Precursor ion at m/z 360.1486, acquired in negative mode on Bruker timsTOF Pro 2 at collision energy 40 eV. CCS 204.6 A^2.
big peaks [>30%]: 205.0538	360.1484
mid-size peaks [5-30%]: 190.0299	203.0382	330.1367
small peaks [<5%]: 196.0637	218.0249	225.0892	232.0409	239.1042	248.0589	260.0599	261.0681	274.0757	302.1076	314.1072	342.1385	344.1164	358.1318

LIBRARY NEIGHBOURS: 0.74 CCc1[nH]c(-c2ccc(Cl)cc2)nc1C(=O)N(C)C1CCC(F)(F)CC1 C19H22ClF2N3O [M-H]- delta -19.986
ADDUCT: [M-H]-
FORMULA: C19H24ClN3O2
NEUTRAL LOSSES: CH2O (formaldehyde) to 330.1367
GROUPS: amide; alcohol; benzene ring; piperidine; imidazole; aryl chloride
SMILES: CCc1[nH]c(-c2ccc(Cl)cc2)nc1C(=O)N1CCC(CO)CC1C
